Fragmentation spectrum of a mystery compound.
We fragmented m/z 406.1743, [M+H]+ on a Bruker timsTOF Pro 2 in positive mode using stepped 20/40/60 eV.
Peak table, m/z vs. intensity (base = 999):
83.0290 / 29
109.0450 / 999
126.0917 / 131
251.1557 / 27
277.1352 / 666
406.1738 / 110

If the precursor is [M+H]+, then M = 406.1743 - 1.0073 = 405.1670 Da.
Taking C21H22F3N3O2 from the 117 candidates at 10 ppm (+1.5 ppm error, RDBE 11).
Proposed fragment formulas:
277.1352 C15H18FN2O2+, loss of C6H5F2N
126.0917 C7H12NO+, loss of C14H11F3N2O
109.0450 C7H6F+, loss of C14H17F2N3O2; fluorobenzyl
Fragment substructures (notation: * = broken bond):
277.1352 *C(=O)N1CCCC(CC(=O)NCc2ccc(F)cc2)C1
109.0450 *Cc1ccc(F)cc1
The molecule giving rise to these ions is O=C(CC1CCCN(C(=O)Nc2ccc(F)c(F)c2)C1)NCc1ccc(F)cc1 (C21H22F3N3O2).
Caveat: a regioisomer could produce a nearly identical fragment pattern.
